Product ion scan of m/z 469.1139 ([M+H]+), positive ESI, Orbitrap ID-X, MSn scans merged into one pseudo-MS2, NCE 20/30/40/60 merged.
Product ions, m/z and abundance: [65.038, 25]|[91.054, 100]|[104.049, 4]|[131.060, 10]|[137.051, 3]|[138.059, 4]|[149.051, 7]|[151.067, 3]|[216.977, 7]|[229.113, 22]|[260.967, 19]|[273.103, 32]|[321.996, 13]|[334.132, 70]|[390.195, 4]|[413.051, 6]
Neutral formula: C21H26BrFN2O4
Annotated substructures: alcohol; aniline nitrogen; carbamate; benzene ring; aryl fluoride; aryl bromide
Tentative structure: CC(C)(C)OC(=O)Nc1cc(Br)c(NCC(O)COCc2ccccc2)cc1F
